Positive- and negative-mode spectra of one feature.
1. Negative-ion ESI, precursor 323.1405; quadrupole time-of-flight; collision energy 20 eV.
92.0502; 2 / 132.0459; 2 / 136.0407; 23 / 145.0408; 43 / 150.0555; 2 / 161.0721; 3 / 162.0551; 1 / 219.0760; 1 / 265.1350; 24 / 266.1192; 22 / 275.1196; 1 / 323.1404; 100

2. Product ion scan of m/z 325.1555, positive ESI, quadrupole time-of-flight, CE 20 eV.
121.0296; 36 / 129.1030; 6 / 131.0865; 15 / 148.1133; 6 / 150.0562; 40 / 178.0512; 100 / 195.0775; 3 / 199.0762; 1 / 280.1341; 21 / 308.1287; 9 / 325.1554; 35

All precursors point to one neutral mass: 324.1478 from 323.1405 as [M-H]-, 324.1482 from 325.1555 as [M+H]+.
formula	C19H20N2O3
fragments	from the [M-H]- precursor, 266.1192 C17H16NO2-, 265.1350 C17H17N2O-, 161.0721 C9H9N2O-, 145.0408 C8H5N2O-, 136.0407 C7H6NO2-
smiles	NC(=O)COc1ccccc1C(=O)NC1CC(c2ccccc2)C1
